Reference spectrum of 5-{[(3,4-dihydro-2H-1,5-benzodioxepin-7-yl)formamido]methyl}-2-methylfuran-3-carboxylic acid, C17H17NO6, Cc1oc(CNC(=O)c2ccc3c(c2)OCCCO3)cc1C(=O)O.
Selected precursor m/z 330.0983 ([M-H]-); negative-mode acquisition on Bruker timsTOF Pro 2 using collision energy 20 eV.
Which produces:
mz_values = [93.0326, 137.0234, 192.0663, 213.0425, 226.0520, 227.0579, 240.0644, 257.0686, 271.0851, 284.0940, 286.1087, 330.0973]
intensity_values = [4, 4, 12, 52, 4, 24, 5, 24, 16, 5, 100, 76]
assignment = ["", "C7H5O3-", "C10H10NO3-", "", "C13H8NO3-", "", "C14H10NO3-", "C14H11NO4-", "C15H13NO4-", "C16H14NO4-", "C16H16NO4-", "C17H16NO6-"]
CCS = 192.3
